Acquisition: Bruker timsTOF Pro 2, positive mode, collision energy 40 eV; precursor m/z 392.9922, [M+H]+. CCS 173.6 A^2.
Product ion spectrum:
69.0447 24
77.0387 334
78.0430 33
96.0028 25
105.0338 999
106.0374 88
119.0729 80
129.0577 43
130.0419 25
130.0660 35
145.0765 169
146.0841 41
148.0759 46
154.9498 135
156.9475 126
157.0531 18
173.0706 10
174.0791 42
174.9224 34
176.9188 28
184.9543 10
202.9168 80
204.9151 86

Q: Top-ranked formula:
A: C16H13BrN2O3S
Q: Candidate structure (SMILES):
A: Cc1noc(-c2ccccc2)c1NS(=O)(=O)c1cccc(Br)c1
